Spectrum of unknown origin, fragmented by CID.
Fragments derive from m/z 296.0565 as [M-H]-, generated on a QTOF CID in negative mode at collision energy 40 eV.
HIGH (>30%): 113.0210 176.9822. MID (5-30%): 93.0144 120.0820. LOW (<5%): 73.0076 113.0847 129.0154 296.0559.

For [M-H]- the neutral molecule weighs 296.0565 + 1.0073 = 297.0638.
Candidate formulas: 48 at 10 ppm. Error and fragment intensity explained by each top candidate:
C14H13F2NO2S +0.9 ppm, 100%
C7H13F2N7S2 -1.4 ppm, 100%
C9H11N7O3S -2.1 ppm, 100%
C11H14F3NO3S -2.9 ppm, 100%
Explained-intensity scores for C14H13F2NO2S and C7H13F2N7S2 are indistinguishable; the molecular formula is C14H13F2NO2S (+0.9 ppm, RDBE 8).
Fragments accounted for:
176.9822 C6H3F2O2S-, loss of C8H9N
120.0820 C8H10N-, loss of C6H2F2O2S
113.0210 C6H3F2-, loss of C8H9NO2S
93.0144 C6H2F-, loss of C8H10FNO2S
These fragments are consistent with N-(2,6-dimethylphenyl)-3,4-difluorobenzene-1-sulfonamide, C14H13F2NO2S (c1(F)cc(S(=O)(=O)Nc2c(C)cccc2C)ccc1F).
